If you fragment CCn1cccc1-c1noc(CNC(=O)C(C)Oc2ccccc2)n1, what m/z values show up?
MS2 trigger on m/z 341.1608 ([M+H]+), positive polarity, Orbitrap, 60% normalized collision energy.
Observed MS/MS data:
- large (over 30%): 121.0644 [C8H9O+]
- medium (5 to 30%): 56.0491 [C3H6N+] 80.0490 [C5H6N+] 91.0538 [C7H7+] 93.0695 [C7H9+] 95.0487 [C6H7O+] 95.0725 [C6H9N+] 136.0866 [C7H10N3+] 149.0230 161.0958
- small (up to 5%): 57.0696 67.0413 [C4H5N+] 103.0538 [C8H7+] 105.0444 107.0478 [C5H5N3+] 108.0552 [C5H6N3+] 109.0756 119.0600 146.0721 163.0499
